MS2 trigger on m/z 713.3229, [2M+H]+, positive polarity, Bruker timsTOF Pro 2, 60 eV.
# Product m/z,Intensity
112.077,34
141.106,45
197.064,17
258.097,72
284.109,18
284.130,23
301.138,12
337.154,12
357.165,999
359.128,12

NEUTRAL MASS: 356.1572
FORMULA: C15H19F3N6O
SMILES: Cc1c(N2CCN3CCOCC3C2)nn2c(C(F)(F)F)nnc2c1C
